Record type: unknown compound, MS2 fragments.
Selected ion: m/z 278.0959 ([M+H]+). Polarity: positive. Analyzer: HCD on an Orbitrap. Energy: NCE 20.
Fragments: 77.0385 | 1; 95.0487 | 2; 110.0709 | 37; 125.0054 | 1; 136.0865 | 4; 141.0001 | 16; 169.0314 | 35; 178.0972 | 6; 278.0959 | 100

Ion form [M+H]+; neutral M computed as 278.0959 - 1.0073 = 277.0886.
Accurate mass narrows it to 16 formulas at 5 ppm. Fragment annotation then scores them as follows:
C13H15N3O2S +0.5 ppm, 100%
C11H9F2N7 -0.5 ppm, 76%
C10H16FN3O3S -3.7 ppm, 100%
C8H10F3N7O -4.6 ppm, 83%
Result: C13H15N3O2S (+0.5 ppm, RDBE 8). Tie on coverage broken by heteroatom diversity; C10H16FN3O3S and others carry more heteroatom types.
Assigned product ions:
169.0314 C8H9O2S+, loss of C5H7N3
141.0001 C6H5O2S+, loss of C7H11N3
136.0865 C7H10N3+, loss of C6H6O2S
110.0709 C5H8N3+, loss of C8H8O2S
Possible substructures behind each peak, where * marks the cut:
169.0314 *CCS(=O)(=O)c1ccccc1
141.0001 *S(=O)(=O)c1ccccc1
136.0865 *CCn1cc(C2CC2)nn1
110.0709 *n1cc(C2CC2)nn1
Structure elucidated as C1CC1c1cn(CCS(=O)(=O)c2ccccc2)nn1; its formula is C13H15N3O2S.
